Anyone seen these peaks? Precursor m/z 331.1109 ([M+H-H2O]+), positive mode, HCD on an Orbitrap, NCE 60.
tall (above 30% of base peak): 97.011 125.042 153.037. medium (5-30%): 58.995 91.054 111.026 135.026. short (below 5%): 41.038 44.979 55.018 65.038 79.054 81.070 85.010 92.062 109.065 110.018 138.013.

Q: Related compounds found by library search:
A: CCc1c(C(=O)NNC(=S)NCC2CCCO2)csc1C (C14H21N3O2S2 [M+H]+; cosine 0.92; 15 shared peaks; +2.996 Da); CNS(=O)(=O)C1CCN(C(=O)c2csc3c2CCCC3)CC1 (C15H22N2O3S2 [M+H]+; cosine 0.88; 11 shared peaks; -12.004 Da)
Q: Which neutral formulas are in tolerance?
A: C17H20N2O4S (-0.5 ppm), C15H14F2N6O2 (-1.3 ppm), C10H20N8O2S2 (-2.5 ppm), C12H20F4N2O3S (+3.2 ppm); 47 CHNOPSFCl formulas within 5 ppm
Q: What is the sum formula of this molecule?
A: C17H20N2O4S
Q: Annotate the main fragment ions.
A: 153.037 C8H9OS+; 125.042 C7H9S+; 97.011 C5H5S+
Q: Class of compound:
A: Thiophenes / Thiophene carboxylic acids and derivatives
Q: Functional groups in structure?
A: carboxylic acid; amide; thiophene
Q: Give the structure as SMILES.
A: CCc1c(C(=O)NNC(=O)C2C3C=CC(C3)C2C(=O)O)csc1C
